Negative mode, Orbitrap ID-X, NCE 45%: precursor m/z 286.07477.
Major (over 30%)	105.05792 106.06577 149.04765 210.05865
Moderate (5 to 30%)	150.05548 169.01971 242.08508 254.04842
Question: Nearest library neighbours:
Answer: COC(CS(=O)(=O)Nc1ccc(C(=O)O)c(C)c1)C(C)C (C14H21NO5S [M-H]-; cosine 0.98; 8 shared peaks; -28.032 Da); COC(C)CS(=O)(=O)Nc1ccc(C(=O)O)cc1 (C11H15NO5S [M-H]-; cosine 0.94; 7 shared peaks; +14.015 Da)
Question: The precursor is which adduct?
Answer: [M-H]-
Question: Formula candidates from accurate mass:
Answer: C13H10FN5O2 (+0.7 ppm), C14H14N3O2P (-1.1 ppm), C12H17NO5S (-2.4 ppm), C10H14ClF4N3 (+2.8 ppm), C8H11ClFN9 (+3.7 ppm); 14 CHNOPSFCl formulas within 5 ppm
Question: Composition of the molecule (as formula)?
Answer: C12H17NO5S
